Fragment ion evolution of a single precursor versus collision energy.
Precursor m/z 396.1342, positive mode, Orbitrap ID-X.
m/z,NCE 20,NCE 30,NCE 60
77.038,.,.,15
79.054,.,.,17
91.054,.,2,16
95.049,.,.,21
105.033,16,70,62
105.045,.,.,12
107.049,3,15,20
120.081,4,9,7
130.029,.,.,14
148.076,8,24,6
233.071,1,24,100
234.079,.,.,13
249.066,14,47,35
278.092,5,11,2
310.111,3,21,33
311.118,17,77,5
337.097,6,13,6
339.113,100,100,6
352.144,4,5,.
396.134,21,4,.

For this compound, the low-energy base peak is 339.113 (C22H15N2O2+) and the high-energy base peak is 233.071 (C15H9N2O+).
Adduct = [M+H]+
Fragments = 339.113 C22H15N2O2+; 337.097 C22H13N2O2+; 311.118 C21H15N2O+; 310.111 C21H14N2O+; 278.092 C16H12N3O2+; 249.066 C15H9N2O2+; 234.079 C15H10N2O+; 233.071 C15H9N2O+
Formula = C24H17N3O3
Class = Organoheterocyclic compounds / Pyrimidodiazepines
Smiles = CN1C(=O)c2ccccc2-n2c(nc3ccccc3c2=O)C12OC2c1ccccc1
